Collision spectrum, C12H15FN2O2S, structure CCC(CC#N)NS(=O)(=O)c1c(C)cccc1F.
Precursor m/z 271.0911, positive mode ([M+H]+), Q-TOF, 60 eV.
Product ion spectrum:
dominant (> 30 %) | 83.0304, 109.0461 [C7H6F+]
intermediate (5–30 %) | 108.0399, 89.0390 [C7H5+]
